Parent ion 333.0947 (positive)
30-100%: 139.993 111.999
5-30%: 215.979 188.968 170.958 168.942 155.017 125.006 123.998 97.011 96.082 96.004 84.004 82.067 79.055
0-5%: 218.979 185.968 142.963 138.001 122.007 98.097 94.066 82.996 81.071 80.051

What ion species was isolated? [M+H]+
Calculate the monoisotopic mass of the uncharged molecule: 332.0864
Proposed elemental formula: C13H20N2O4S2
2D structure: COC(=O)c1scc(C)c1S(=O)(=O)N1CCC(CN)CC1
Name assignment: methyl 3-{[4-(aminomethyl)piperidin-1-yl]sulfonyl}-4-methylthiophene-2-carboxylate
Which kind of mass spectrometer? Bruker timsTOF Pro 2
Which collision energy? 60 eV
CCS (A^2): 170.3
